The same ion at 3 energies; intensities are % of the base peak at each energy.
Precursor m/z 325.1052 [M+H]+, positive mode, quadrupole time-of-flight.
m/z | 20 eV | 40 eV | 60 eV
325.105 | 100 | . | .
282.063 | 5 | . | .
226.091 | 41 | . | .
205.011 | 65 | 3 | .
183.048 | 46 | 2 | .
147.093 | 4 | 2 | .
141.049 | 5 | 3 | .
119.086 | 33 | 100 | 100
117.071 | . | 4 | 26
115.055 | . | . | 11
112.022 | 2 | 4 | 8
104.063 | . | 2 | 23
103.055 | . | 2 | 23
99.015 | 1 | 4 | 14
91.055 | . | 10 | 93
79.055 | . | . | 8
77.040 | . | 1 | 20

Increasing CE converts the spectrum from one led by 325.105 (C15H21N2O2S2+) to one led by 119.086 (C9H11+).
{"formula": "C15H20N2O2S2", "smiles": "Cc1cc(C)cc(C)c1S(=O)(=O)N(C)CCc1nccs1"}
